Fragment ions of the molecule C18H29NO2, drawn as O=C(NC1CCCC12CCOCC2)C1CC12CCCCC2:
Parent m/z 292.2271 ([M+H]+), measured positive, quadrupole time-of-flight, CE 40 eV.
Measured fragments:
strong (>30%): 67.054 91.055 93.070 95.086 109.101 119.086 137.097 156.139
Ion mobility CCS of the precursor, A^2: 171.2
